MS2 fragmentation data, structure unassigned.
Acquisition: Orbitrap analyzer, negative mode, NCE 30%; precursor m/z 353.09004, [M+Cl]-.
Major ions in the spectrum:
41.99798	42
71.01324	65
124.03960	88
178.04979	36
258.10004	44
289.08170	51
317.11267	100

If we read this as [M+Cl]-, the neutral should be 353.09004 - 34.9694 = 318.1206 Da.
We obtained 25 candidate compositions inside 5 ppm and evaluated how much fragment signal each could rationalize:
C11H19ClN6O3 -0.2 ppm, 92%
C10H19N6O4P +0.3 ppm, 100%
C9H15FN8O4 +1.9 ppm, 100%
C14H20F2N2O2S -2.3 ppm, 100%
C16H18N2O5 -2.9 ppm, 100%
Tie-break: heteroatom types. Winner C16H18N2O5 (-2.9 ppm, RDBE 9); runner-up C10H19N6O4P needs more element kinds.
Fragment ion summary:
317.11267 C16H17N2O5-, loss of hydrogen chloride (ClH)
289.08170 C14H13N2O5-, loss of C2H5Cl
258.10004 C14H14N2O3-, loss of C2H4ClO2
178.04979 C9H8NO3-, loss of C7H10ClNO2
41.99798 CNO-, loss of C15H18ClNO4; cyanate
Result: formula C16H18N2O5, SMILES COc1cc(C(=O)Nc2onc3c2CCC3)cc(OC)c1OC
